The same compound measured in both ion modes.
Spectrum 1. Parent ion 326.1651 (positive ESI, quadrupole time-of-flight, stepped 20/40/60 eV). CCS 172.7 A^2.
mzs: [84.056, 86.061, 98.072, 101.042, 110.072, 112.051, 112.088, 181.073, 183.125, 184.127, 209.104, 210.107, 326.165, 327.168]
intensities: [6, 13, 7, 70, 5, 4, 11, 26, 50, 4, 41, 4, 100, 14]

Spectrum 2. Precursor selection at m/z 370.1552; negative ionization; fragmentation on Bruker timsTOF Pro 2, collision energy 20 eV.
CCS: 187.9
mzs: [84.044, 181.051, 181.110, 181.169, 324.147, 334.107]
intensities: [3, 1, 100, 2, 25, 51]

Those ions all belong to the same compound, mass 325.1578 from 326.1651 as [M+H]+, 325.1570 from 370.1552 as [M+HCOO]-.
Which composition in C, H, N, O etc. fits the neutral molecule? C14H23N5O2S
Peak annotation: from the [M+H]+ precursor, 209.104 C9H13N4O2+, 183.125 C8H15N4O+, 181.073 C7H9N4O2+, 101.042 C5H9S+, 86.061 C4H8NO+
In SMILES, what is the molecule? CCn1cnnc1C1CN(C(=O)NCC2CCCS2)CCO1
Title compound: 2-(4-ethyl-4H-1,2,4-triazol-3-yl)-N-[(thiolan-2-yl)methyl]morpholine-4-carboxamide
